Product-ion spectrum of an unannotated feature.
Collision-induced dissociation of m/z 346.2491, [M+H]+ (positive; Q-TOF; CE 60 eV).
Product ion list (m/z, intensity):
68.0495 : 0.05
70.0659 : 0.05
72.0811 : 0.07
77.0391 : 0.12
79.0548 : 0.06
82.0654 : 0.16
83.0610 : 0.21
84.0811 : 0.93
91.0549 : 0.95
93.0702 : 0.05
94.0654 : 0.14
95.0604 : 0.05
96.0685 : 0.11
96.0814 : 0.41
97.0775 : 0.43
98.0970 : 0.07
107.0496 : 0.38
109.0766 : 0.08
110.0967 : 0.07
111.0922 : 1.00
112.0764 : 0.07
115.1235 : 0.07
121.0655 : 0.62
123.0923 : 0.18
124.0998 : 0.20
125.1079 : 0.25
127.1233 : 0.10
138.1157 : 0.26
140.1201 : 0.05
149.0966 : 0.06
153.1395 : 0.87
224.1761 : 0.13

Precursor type [M+H]+; M(neutral) = 346.2491 - 1.0073 = 345.2418 Da.
10 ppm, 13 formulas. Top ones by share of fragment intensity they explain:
C20H31N3O2 +0.6 ppm, 95%
C13H31N9S -1.4 ppm, 80%
C15H32ClN7 +3.0 ppm, 80%
C13H28FN9O +5.0 ppm, 95%
C16H27N9 +8.3 ppm, 80%
Equal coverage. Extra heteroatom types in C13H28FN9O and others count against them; C20H31N3O2 stands (+0.6 ppm, RDBE 7).
Identify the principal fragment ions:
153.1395 C9H17N2+, loss of C11H15NO2
138.1157 C8H14N2+, loss of C12H18NO2
121.0655 C8H9O+, loss of C12H23N3O
111.0922 C6H11N2+, loss of C14H21NO2
107.0496 C7H7O+, loss of C13H25N3O
97.0775 C5H9N2+, loss of C15H23NO2
96.0814 C6H10N+, loss of C14H22N2O2
91.0549 C7H7+, loss of C13H25N3O2
84.0811 C5H10N+, loss of C15H22N2O2
Cleaved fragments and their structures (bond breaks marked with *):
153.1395 *CC(C*)N1CCN(CC)CC1
121.0655 *C(*)Oc1ccccc1C
111.0922 *N1CCN(CC)CC1
107.0496 *Oc1ccccc1C
Top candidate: 1-[3-(4-ethylpiperazin-1-yl)azetidin-1-yl]-2-(2-methylphenoxy)butan-1-one, C20H31N3O2, SMILES CCC(Oc1ccccc1C)C(=O)N1CC(N2CCN(CC)CC2)C1
